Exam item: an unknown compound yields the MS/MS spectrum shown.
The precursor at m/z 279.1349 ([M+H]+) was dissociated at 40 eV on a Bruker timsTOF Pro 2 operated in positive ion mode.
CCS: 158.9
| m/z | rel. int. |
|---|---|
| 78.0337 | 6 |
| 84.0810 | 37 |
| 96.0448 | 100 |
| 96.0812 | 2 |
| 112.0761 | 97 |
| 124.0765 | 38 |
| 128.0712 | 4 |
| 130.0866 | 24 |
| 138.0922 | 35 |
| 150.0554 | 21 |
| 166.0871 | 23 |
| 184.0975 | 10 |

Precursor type [M+H]+; M(neutral) = 279.1349 - 1.0073 = 278.1276 Da.
20 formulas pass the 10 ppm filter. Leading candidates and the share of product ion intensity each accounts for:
C14H18N2O4 +3.5 ppm, 100%
C8H19N6O3P +7.2 ppm, 95%
C9H16F2N6O2 -9.6 ppm, 92%
Formula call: C14H18N2O4 | +3.5 ppm | RDBE 7
Key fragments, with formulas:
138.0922 C8H12NO+, loss of C6H7NO3
124.0765 C7H10NO+, loss of C7H9NO3
112.0761 C6H10NO+, loss of C8H9NO3
96.0448 C5H6NO+, loss of C9H13NO3
84.0810 C5H10N+, loss of C9H9NO4; tetrahydropyridinium (piperidine type)
Structural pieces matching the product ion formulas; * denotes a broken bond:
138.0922 *CCC(=O)N1CCCC(*)C1
124.0765 *CCn1ccccc1=O
96.0448 *n1ccccc1=O
84.0810 *C1CCCN(*)C1
So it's O=C(O)C1CCCN(C(=O)CCn2ccccc2=O)C1, which fits C14H18N2O4.
